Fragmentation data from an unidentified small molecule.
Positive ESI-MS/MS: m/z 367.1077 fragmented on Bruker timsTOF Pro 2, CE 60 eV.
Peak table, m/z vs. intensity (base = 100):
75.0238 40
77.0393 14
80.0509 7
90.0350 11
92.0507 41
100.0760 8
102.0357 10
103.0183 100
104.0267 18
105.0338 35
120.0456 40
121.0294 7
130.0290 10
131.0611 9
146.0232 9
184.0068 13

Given [M+H]+, one obtains M = 367.1077 - 1.0073 = 366.1004 Da.
Elemental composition C15H18N4O5S (+1.7 ppm, RDBE 9), picked from 134 formulas within 10 ppm.
Here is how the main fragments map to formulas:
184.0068 C7H6NO3S+, loss of C8H13N3O2
120.0456 C7H6NO+, loss of C8H13N3O4S
105.0338 C7H5O+, loss of C8H14N4O4S; benzoyl
103.0183 C7H3O+, loss of C8H16N4O4S
92.0507 C6H6N+, loss of C9H13N3O5S
77.0393 C6H5+, loss of C9H14N4O5S; phenyl
75.0238 C6H3+, loss of C9H16N4O5S
Fragment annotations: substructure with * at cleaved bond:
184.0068 *S(=O)(=O)c1cccc(C(N)=O)c1
120.0456 *c1cccc(C(N)=O)c1
105.0338 *C(=O)c1cccc(*)c1
103.0183 *C(=O)c1cccc(*)c1
In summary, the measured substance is C(N)(=O)c1cccc(S(=O)(=O)NCC2CCC(c3nc(C)no3)O2)c1, of composition C15H18N4O5S.
